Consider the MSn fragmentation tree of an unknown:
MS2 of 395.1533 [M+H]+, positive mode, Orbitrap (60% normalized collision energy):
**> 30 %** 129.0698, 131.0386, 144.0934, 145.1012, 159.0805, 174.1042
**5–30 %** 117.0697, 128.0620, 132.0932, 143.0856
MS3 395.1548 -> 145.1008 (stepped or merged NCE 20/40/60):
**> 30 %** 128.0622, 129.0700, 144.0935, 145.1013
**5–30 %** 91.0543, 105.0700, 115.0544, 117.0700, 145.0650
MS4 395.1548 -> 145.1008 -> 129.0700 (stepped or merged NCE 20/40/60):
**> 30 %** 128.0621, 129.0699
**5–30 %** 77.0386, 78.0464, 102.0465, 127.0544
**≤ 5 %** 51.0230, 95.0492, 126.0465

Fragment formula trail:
C21H23N4O2S+ -(C10H10N4O2S)-> C11H13+ -(CH4)-> C10H9+
{"formula": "C21H22N4O2S", "name": "2-{[4-amino-5-(phenoxymethyl)-4H-1,2,4-triazol-3-yl]sulfanyl}-1-(5,6,7,8-tetrahydro-2-naphthalenyl)ethanone", "smiles": "Nn1c(COc2ccccc2)nnc1SCC(=O)c1ccc2c(c1)CCCC2"}
